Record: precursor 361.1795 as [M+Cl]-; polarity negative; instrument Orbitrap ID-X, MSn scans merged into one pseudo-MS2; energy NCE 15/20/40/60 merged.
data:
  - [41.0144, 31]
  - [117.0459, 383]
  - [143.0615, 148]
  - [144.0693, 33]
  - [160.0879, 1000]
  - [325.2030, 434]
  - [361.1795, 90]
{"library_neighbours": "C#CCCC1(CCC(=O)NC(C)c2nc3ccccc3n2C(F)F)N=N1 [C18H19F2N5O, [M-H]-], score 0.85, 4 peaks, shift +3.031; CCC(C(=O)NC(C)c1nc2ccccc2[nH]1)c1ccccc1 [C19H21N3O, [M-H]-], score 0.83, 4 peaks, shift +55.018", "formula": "C19H26N4O", "fragments": "325.2030 C19H25N4O-, 160.0879 C9H10N3-, 117.0459 C7H5N2-", "smiles": "C1CCC2CCC(NC(=O)NC(C)c3nc4ccccc4[nH]3)CC12"}
